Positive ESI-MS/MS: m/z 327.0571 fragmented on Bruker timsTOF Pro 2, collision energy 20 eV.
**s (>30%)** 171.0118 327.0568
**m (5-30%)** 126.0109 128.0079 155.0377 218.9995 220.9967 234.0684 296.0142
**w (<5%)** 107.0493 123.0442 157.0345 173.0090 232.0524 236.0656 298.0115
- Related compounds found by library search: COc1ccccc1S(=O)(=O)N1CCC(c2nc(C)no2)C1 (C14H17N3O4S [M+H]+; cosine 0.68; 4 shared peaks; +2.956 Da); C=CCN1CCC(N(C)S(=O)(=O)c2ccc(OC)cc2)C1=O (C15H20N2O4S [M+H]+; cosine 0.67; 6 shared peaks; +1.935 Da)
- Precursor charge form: [M+H]+
- Formula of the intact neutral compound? C14H15ClN2O3S
- Elemental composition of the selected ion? C14H16ClN2O3S+
- Can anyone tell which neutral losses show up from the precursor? CH5N (methylamine) to 296.0142
- Candidate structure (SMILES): COc1ccc(S(=O)(=O)N(C)Cc2ccc(Cl)cn2)cc1
